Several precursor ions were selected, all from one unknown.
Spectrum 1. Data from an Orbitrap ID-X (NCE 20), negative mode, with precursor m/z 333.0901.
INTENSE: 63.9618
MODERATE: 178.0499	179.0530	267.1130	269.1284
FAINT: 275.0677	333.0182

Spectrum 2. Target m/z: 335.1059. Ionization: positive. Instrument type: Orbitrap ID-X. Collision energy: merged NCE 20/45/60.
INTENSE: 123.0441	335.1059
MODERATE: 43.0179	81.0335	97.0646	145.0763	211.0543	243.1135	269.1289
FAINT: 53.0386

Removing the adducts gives 334.0974 from 333.0901 as [M-H]-; 334.0986 from 335.1059 as [M+H]+.
Formula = C16H18N2O4S
Fragments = from the [M+H]+ precursor, 269.1289 C16H17N2O2+, 243.1135 C14H15N2O2+, 123.0441 C7H7O2+, 97.0646 C6H9O+, 81.0335 C5H5O+
Smiles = Cc1cc(C(=O)Nc2ccc(N3CCCS3(=O)=O)cc2)c(C)o1
